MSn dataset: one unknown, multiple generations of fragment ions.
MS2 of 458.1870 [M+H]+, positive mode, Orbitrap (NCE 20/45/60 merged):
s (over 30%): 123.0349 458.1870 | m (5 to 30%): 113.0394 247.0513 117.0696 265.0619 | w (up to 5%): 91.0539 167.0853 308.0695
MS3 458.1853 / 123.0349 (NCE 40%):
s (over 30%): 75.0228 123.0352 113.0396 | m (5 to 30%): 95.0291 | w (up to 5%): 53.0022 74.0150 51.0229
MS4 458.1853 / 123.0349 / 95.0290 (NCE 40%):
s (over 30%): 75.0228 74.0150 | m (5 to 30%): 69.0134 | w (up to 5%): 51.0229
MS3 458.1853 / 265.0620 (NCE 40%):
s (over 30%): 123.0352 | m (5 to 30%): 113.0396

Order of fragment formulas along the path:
C27H25FN3O3+, minus C12H16FN gives C15H9N2O3+
Q: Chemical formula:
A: C27H24FN3O3
Q: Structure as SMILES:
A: COc1cc(=O)n(-c2ccc(F)cc2)nc1C(=O)NCCC(c1ccccc1)c1ccccc1
